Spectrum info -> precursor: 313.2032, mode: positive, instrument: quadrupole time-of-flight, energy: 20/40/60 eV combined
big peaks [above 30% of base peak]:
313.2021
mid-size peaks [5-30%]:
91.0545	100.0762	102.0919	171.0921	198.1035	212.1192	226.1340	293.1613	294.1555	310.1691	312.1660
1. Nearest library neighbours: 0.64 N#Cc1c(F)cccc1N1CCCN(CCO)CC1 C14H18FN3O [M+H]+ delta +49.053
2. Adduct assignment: [M+H]+
3. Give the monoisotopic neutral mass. 312.1950
4. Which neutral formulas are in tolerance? C10H26ClFN8 (+2.0 ppm), C18H24N4O (+2.9 ppm), C17H29ClN2O (-2.9 ppm), C17H28O5 (+7.2 ppm); 19 CHNOPSFCl formulas within 10 ppm
5. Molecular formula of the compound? C18H24N4O
6. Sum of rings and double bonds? 9
7. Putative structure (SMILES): c1ccc(Cc2nccc(N3CCCN(CCO)CC3)n2)cc1
8. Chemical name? 2-[4-(2-benzylpyrimidin-4-yl)-1,4-diazepan-1-yl]ethan-1-ol
